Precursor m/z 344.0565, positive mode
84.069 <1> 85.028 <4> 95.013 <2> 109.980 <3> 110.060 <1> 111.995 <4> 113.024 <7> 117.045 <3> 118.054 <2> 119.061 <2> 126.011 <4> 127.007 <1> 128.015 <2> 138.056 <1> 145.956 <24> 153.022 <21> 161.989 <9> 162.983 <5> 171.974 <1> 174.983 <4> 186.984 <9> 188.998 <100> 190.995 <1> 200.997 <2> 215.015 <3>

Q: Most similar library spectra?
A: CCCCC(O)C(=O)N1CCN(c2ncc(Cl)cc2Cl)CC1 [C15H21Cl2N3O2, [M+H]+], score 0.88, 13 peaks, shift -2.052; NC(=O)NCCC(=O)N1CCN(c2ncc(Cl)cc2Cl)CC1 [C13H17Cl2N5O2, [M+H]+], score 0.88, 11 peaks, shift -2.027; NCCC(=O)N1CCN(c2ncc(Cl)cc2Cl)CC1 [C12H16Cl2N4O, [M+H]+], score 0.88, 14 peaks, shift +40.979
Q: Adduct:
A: [M+H]+
Q: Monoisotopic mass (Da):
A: 343.0490
Q: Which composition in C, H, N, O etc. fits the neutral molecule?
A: C14H15Cl2N3O3
Q: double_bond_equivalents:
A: 8
Q: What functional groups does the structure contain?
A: carboxylic acid; amide; pyridine; piperazine; aryl chloride
Q: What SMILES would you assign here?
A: O=C(O)C1CC1C(=O)N1CCN(c2ncc(Cl)cc2Cl)CC1
Q: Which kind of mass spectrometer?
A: Bruker timsTOF Pro 2
Q: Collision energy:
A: 60 eV
Q: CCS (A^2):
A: 166.6
